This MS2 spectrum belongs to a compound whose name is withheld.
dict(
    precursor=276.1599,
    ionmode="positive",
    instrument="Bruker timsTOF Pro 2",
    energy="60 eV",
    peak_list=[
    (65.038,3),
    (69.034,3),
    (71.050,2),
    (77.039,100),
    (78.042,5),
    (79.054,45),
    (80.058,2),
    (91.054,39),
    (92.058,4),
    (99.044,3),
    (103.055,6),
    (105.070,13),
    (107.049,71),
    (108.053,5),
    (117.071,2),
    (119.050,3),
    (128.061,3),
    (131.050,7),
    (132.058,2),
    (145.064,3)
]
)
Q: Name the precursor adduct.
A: [M+H]+
Q: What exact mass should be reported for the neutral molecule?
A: 275.1521
Q: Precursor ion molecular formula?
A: C16H22NO3+
Q: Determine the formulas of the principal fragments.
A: 107.049 C7H7O+; 105.070 C8H9+; 91.054 C7H7+; 79.054 C6H7+; 77.039 C6H5+
Q: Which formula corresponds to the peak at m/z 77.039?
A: C6H5+
Q: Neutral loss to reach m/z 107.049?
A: C9H15NO2
Q: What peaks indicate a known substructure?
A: 91.054 = benzyl/tropylium, 77.039 = phenyl
Q: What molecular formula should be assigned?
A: C16H21NO3
Q: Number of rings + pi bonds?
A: 7
Q: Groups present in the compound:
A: amide, benzene ring
Q: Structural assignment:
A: N(Cc1ccccc1OCC1CC1)C(=O)C1CCOC1
Q: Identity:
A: N-{[2-(cyclopropylmethoxy)phenyl]methyl}oxolane-3-carboxamide
